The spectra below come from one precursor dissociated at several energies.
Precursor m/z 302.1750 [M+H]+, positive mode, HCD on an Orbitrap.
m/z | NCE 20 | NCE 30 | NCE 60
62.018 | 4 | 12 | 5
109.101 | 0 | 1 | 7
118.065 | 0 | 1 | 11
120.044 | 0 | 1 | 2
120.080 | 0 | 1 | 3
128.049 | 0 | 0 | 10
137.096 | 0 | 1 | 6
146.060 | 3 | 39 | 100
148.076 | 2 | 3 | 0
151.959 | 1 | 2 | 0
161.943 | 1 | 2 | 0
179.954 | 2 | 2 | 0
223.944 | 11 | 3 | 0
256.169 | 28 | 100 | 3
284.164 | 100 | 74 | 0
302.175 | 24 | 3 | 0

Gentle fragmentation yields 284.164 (C18H22NO2+) as the main ion, while stronger fragmentation makes 146.060 (C9H8NO+) the main ion.
{"fragments": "284.164 C18H22NO2+, 256.169 C17H22NO+, 146.060 C9H8NO+, 118.065 C8H8N+", "formula": "C18H23NO3", "smiles": "c12ccccc1CCN2C(=O)C1CCC(C)(C(=O)O)C1(C)C"}
